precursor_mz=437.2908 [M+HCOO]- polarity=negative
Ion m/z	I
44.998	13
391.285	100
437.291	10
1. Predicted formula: C24H40O4
2. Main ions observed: 391.285 C24H39O4-; 44.998 CHO2-
3. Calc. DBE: 5
4. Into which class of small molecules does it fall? Lipids and lipid-like molecules > Steroids and steroid derivatives > Bile acids, alcohols and derivatives
5. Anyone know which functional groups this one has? carboxylic acid, alcohol, steroid-type tetracycle
6. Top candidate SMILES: CC(CCC(=O)O)C1CCC2C3C(O)CC4CC(O)CCC4(C)C3CCC12C
7. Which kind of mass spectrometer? Orbitrap ID-X
8. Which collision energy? 15% (normalized)
